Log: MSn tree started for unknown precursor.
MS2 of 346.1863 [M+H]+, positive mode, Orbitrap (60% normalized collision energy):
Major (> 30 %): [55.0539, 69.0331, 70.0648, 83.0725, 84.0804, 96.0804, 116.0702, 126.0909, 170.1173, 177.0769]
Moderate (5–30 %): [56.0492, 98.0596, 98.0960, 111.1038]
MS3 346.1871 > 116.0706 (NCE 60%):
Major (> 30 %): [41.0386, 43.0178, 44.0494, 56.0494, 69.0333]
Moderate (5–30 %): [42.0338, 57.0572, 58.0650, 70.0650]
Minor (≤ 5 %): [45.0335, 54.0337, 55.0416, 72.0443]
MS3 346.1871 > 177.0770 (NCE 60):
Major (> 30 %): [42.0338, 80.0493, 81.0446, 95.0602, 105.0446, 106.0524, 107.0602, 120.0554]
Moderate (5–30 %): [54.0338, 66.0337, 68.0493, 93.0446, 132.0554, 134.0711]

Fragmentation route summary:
C17H24N5O3+ -(C12H14N4O)-> C5H10NO2+
C17H24N5O3+ -(C9H15NO2)-> C8H9N4O+
formula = C17H23N5O3
smiles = Cn1cc(-c2cnc(OC3CCN(C4COCC4O)CC3)nc2)cn1
